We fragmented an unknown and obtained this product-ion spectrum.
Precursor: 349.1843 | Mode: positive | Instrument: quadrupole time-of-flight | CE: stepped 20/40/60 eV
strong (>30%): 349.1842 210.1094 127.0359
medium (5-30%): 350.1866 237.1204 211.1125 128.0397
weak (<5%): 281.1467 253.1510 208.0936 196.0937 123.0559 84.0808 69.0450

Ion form [M+H]+; neutral M computed as 349.1843 - 1.0073 = 348.1770.
With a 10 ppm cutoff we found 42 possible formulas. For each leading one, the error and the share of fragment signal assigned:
C15H23F3N4O2 -0.8 ppm, 79%
C13H28N6OS2 +1.2 ppm, 79%
C16H27F2N2O2P -2.3 ppm, 79%
C18H22F2N4O +2.5 ppm, 83%
C11H19F3N10 +6.9 ppm, 80%
Most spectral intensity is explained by C18H22F2N4O; it sits at +2.5 ppm with RDBE 9.
Can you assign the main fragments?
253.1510 C14H19F2N2+, loss of C4H4N2O
237.1204 C13H15F2N2+, loss of C5H8N2O
210.1094 C12H14F2N+, loss of C6H9N3O
127.0359 C7H5F2+, loss of C11H18N4O
Putative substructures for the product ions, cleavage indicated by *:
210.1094 *C1CCCN(Cc2c(F)cccc2F)C1
127.0359 *Cc1c(F)cccc1F
This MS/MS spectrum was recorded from CC(C(=O)NC1CCCN(Cc2c(F)cccc2F)C1)n1ccnc1, which has the formula C18H22F2N4O.
Any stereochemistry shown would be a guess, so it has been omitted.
